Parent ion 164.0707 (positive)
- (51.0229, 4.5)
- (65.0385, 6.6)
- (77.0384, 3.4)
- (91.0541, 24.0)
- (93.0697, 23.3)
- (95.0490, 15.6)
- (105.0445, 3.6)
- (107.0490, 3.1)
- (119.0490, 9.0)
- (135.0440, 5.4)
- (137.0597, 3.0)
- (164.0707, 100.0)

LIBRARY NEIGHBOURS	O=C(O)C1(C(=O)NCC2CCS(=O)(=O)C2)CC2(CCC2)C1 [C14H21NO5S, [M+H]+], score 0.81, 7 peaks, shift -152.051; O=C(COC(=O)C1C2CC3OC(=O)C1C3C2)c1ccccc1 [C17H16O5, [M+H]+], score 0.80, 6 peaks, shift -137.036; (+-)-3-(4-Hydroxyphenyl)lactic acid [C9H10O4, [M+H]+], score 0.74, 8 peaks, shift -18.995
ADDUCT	[M+H]+
FORMULA	C9H9NO2
SMILES	O=C(O)c1ccc2c(c1)CNC2
NAME	Isoindoline-5-carboxylic acid
INSTRUMENT	Orbitrap ID-X, MSn scans merged into one pseudo-MS2
COLLISION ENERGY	merged NCE 20/40/45/60
